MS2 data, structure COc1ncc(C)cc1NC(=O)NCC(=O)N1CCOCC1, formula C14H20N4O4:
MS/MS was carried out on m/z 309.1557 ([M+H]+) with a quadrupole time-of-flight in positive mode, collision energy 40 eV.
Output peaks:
30-100%: m/z 150.0431 [C7H6N2O2+] / 165.0666 [C8H9N2O2+]
5-30%: m/z 88.0757 [C4H10NO+] / 124.0638 [C6H8N2O+] / 145.0975 [C6H13N2O2+]
0-5%: m/z 105.0447 [C6H5N2+] / 109.0763 [C6H9N2+] / 122.0479 [C6H6N2O+] / 133.0396 [C7H5N2O+] / 137.0716 [C7H9N2O+] / 139.0875 [C7H11N2O+] / 171.0769 [C7H11N2O3+]
CCS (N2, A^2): 179.4
